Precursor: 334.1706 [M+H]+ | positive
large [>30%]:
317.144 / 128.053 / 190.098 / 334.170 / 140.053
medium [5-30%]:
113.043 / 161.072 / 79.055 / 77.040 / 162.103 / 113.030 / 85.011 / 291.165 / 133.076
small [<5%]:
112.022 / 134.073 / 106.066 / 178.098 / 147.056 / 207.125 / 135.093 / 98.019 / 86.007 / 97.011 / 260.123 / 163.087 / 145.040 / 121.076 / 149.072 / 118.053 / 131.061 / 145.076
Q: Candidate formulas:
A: C13H21F6N3 (-1.9 ppm), C16H23N5OS (+3.0 ppm), C10H25F2N5O3S (-3.9 ppm), C9H24FN5O7 (-8.0 ppm); 33 CHNOPSFCl formulas within 10 ppm
Q: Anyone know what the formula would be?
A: C16H23N5OS
Q: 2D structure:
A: CC(C)c1cnc(CNCC2CCn3ncc(C(N)=O)c3C2)s1
Q: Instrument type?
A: Bruker timsTOF Pro 2
Q: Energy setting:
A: 20/40/60 eV combined
